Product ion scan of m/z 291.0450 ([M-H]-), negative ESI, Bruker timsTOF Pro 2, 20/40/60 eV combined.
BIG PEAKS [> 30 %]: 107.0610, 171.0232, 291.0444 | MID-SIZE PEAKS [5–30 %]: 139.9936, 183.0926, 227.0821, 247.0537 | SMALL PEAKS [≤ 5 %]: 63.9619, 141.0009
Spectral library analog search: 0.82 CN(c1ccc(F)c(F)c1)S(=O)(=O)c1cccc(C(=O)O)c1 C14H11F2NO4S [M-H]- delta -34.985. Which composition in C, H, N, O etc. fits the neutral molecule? C13H12N2O4S. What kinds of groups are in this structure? carboxylic acid; sulfonamide; benzene ring; pyridine. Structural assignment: Cc1cccnc1NS(=O)(=O)c1cccc(C(=O)O)c1.
